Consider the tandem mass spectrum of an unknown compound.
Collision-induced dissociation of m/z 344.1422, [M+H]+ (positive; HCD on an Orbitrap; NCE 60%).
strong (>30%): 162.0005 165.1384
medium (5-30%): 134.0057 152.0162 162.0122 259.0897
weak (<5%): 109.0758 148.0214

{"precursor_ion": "C18H22N3O2S+", "formula": "C18H21N3O2S", "groups": "amide, lactam, benzene ring, piperidine, thiazole", "smiles": "O=C1CCCN1CC1CCCCN1C(=O)c1ccc2scnc2c1"}
